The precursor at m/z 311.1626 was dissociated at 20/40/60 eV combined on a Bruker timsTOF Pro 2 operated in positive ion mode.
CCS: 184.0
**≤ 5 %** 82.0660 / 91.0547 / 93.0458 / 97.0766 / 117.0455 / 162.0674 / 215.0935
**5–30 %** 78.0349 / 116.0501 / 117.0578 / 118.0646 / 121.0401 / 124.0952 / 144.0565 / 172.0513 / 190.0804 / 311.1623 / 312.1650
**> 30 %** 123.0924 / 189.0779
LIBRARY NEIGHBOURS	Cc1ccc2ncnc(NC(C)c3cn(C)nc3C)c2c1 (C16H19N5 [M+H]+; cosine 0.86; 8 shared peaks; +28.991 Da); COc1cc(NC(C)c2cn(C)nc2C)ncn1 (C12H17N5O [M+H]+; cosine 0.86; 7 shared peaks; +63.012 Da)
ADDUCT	[M+H]+
FORMULA	C16H18N6O
FRAGMENTS	189.0779 C9H9N4O+, 172.0513 C9H6N3O+, 123.0924 C7H11N2+
GROUPS	amide; pyridine; pyrazole
SMILES	c1cc(C(=O)NC(C)c2c(C)n[nH]c2C)cnc1-n1cccn1
NAME	N-[1-(3,5-dimethyl-1H-pyrazol-4-yl)ethyl]-6-(1H-pyrazol-1-yl)pyridine-3-carboxamide
